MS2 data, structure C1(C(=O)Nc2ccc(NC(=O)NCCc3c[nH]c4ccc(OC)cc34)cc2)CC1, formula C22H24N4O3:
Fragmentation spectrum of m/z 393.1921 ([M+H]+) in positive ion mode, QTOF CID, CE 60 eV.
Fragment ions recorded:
Dominant (above 30% of base peak): [159.0682, 174.0919 [C11H12NO+], 131.0731 [C9H9N+], 143.0730 [C10H9N+]]
Intermediate (5-30%): [130.0658 [C9H8N+], 107.0606 [C6H7N2+], 142.0657 [C10H8N+], 109.0763 [C6H9N2+], 177.1022 [C10H13N2O+], 115.0546 [C9H7+], 158.0596 [C10H8NO+]]
Minor (below 5%): [147.0680, 117.0702, 92.0493 [C6H6N+], 173.0841, 162.0901 [C10H12NO+]]
